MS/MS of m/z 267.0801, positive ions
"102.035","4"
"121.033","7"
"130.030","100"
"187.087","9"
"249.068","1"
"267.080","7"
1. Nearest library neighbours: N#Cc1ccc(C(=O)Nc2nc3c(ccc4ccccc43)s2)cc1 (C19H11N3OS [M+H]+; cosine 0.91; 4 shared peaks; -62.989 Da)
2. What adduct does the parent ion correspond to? [M+H]+
3. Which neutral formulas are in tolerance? C12H14N2O3S (+1.2 ppm), C7H15ClN6OS (+4.4 ppm), C7H14F4N2O2S (+6.1 ppm); 31 CHNOPSFCl formulas within 10 ppm
4. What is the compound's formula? C12H14N2O3S
5. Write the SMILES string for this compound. CC(CS(C)(=O)=O)NC(=O)c1ccc(C#N)cc1
6. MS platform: Bruker timsTOF Pro 2
7. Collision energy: 20 eV
8. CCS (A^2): 160.2
